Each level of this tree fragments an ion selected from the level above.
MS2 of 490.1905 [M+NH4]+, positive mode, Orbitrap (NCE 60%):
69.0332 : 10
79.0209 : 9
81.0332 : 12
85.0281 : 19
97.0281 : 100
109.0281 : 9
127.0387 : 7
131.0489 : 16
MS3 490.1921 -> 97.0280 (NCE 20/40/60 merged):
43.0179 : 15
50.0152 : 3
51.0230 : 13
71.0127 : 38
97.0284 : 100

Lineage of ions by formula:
C21H32NO12+ -(C16H27NO10)-> C5H5O2+
formula: C21H28O12
smiles: C(O)C1OC(OC2(CO)OC(CO)C(OC(=O)C=Cc3ccccc3)C2O)C(O)C(O)C1O
